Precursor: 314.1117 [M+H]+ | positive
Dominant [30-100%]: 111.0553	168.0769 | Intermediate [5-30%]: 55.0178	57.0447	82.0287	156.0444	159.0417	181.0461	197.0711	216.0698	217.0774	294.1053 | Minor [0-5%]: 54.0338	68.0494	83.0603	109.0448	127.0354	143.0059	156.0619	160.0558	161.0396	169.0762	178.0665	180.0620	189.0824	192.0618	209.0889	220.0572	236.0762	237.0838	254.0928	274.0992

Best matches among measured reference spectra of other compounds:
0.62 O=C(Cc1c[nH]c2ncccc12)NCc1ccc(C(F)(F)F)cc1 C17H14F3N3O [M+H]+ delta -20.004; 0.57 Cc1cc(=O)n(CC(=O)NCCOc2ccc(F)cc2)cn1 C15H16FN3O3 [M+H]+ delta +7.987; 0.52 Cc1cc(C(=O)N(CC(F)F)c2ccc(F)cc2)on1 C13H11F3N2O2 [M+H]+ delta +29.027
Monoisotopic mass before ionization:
313.1038
Candidate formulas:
C11H15F4N3O3 (-1.7 ppm), C14H14F3N3O2 (+2.0 ppm), C9H15ClF3N7 (+4.7 ppm); 24 CHNOPSFCl formulas within 5 ppm
From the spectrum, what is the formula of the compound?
C14H14F3N3O2
2D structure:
Cn1c(NCc2cccc(C(F)(F)F)c2)cc(=O)n(C)c1=O
MS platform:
Orbitrap ID-X
Which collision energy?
NCE 60%
